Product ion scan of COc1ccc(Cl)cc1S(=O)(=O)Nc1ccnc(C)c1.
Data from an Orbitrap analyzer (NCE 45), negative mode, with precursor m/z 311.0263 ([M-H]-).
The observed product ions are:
[106.0530,0.68] [C6H6N2-]
[107.0608,0.69] [C6H7N2-]
[141.9819,0.09]
[191.0134,0.04]
[196.0632,0.06]
[205.0288,0.07]
[215.0371,0.05]
[217.0164,0.06]
[231.0320,1.00]
[232.0399,0.65]
[294.9941,0.18] [C12H8ClN2O3S-]
[311.0252,0.47] [C13H12ClN2O3S-]
